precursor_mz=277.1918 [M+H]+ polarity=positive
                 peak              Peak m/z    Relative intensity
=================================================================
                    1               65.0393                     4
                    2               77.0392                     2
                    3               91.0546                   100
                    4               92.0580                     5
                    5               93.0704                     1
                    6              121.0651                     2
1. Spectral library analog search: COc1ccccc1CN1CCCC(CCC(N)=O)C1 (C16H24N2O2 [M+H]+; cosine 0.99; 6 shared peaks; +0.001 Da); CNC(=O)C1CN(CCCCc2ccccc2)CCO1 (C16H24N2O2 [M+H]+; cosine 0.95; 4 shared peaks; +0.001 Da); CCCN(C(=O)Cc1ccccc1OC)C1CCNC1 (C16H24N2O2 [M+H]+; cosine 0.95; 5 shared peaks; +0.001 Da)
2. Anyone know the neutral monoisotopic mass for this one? 276.1838
3. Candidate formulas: C9H24N8S (+0.2 ppm), C16H24N2O2 (+2.7 ppm), C15H29ClO2 (-3.9 ppm), C13H28N2O2S (-9.5 ppm); 8 CHNOPSFCl formulas within 10 ppm
4. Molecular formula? C16H24N2O2
5. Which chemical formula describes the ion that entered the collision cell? C16H25N2O2+
6. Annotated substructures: amide; methoxy; tertiary amine; benzene ring
7. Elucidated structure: COc1ccccc1CN1CCCC(CC(N)=O)CC1
8. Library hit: 2-{1-[(2-methoxyphenyl)methyl]azepan-4-yl}acetamide
9. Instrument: Bruker timsTOF Pro 2
10. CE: 60 eV
11. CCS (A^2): 163.4
